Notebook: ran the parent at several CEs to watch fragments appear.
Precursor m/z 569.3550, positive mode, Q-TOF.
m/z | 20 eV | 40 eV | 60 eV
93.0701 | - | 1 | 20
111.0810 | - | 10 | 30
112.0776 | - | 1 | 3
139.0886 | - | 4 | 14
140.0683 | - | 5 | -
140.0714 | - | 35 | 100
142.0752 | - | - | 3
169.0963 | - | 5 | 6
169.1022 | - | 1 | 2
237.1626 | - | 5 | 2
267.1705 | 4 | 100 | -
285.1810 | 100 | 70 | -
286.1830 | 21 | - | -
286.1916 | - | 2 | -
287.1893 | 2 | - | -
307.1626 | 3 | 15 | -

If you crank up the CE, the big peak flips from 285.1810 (C14H25N2O4+) to 140.0714 (C7H10NO2+).
{"adduct": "[2M+H]+", "fragments": "285.1810 C14H25N2O4+, 267.1705 C14H23N2O3+, 140.0714 C7H10NO2+, 139.0886 C7H11N2O+, 111.0810 C7H11O+, 93.0701 C7H9+", "formula": "C14H24N2O4", "smiles": "C1(=O)CC(C(=O)NCC(CC(C)C)C(=O)O)CCN1C"}
